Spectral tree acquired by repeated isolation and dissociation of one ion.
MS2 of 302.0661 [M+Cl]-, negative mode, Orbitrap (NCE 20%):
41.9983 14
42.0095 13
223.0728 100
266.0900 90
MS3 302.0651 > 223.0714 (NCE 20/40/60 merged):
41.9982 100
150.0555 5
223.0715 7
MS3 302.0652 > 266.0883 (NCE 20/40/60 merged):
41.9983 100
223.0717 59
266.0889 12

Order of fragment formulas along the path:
C10H13ClN5O4- -(ClH2N3)-> C10H11N2O4-
C10H13ClN5O4- -(ClH)-> C10H12N5O4-
FORMULA: C10H13N5O4
NAME: zidovudine [azt]
SMILES: Cc1cn(C2CC(N=[N+]=[N-])C(CO)O2)c(=O)[nH]c1=O
